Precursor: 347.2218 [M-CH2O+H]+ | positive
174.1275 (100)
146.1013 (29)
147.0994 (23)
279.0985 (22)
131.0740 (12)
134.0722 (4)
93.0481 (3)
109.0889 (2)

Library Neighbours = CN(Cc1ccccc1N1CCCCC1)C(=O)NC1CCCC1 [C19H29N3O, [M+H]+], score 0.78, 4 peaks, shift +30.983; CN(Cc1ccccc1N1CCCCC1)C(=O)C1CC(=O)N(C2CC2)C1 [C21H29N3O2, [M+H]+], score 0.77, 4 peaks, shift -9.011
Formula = C23H28N4O
Precursor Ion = C22H27N4+
Smiles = C(=O)(Nc1cccc(C#N)c1)C(C)N(C)Cc1ccccc1N1CCCCC1
Instrument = Bruker timsTOF Pro 2
Collision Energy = 40 eV
Ccs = 184.7
